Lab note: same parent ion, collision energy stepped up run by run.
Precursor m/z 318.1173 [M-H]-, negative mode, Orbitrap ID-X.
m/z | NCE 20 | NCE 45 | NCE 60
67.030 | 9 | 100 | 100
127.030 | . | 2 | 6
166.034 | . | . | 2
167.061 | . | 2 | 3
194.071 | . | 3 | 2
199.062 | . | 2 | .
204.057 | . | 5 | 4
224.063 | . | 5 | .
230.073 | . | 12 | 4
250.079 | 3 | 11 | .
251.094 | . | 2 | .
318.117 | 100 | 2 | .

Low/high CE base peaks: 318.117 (C15H14F2N5O-) / 67.030 (C3H3N2-).
Q: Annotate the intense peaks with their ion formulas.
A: 67.030 C3H3N2-
Q: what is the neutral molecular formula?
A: C15H15F2N5O
Q: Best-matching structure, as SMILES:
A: CN(CCn1cccn1)C(=O)c1cccc2[nH]c(C(F)F)nc12
